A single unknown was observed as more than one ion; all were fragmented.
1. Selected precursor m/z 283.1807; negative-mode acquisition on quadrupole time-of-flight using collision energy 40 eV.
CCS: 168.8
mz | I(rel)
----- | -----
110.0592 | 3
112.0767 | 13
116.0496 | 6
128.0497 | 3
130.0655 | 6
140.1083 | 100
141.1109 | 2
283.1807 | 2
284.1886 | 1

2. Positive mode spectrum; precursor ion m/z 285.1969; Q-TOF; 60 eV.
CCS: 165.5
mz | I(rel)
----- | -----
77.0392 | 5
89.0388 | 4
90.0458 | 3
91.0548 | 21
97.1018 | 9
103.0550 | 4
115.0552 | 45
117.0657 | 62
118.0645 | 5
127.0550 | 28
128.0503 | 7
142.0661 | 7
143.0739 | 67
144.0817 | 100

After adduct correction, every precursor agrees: 284.1880 from 283.1807 as [M-H]-; 284.1896 from 285.1969 as [M+H]+.
- Neutral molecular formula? C18H24N2O
- What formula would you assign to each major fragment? from the [M-H]- precursor, 140.1083 C8H14NO-, 130.0655 C9H8N-, 128.0497 C9H6N-, 116.0496 C8H6N-, 112.0767 C6H10NO-
- Top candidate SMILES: CCC1(C(=O)NCCc2c[nH]c3ccccc23)CCCC1
